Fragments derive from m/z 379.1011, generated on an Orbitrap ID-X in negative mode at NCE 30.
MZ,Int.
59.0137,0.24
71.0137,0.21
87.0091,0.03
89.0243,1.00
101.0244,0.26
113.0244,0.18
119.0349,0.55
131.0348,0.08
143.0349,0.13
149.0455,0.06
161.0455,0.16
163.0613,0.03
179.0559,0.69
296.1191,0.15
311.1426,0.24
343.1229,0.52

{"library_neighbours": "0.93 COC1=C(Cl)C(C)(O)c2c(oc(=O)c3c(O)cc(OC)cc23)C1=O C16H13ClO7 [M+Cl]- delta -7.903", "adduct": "[M+Cl]-", "formula": "C12H24O11", "fragments": "343.1229 C12H23O11-, 179.0559 C6H11O6-, 119.0349 C4H7O4-, 113.0244 C5H5O3-, 101.0244 C4H5O3-, 89.0243 C3H5O3-, 71.0137 C3H3O2-, 59.0137 C2H3O2-", "class": "Fatty Acyls / Fatty acyl glycosides", "np_class": "Carbohydrates / Saccharides / Disaccharides", "groups": "alcohol; glycoside", "smiles": "OCC(O)C(O)C(OC1OC(CO)C(O)C(O)C1O)C(O)CO", "reported_from": "Helianthus annuus"}
